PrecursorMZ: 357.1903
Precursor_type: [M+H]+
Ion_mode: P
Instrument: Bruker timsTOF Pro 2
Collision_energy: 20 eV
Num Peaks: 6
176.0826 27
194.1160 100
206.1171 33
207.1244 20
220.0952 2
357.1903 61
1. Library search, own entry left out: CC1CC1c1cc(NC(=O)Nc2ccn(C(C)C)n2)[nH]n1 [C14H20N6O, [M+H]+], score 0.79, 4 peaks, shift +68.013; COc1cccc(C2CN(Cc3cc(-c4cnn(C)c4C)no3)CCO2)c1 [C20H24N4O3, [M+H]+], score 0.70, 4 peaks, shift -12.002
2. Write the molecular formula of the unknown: C17H23F3N4O
3. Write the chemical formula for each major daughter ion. 207.1244 C10H15N4O+, 194.1160 C9H15F3N+, 176.0826 C9H10N3O+
4. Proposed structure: Cc1c(-c2cc(CN(C)C3CCCCC3C(F)(F)F)on2)cnn1C
